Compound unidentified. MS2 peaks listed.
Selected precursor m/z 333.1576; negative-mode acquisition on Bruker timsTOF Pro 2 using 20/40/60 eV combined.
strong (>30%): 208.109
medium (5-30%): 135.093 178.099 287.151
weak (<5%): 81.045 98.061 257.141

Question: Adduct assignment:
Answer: [M+HCOO]-
Question: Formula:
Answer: C15H20N4O2
Question: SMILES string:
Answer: Cn1nccc1C1OCCCC1C(=O)NCc1ccc[nH]1
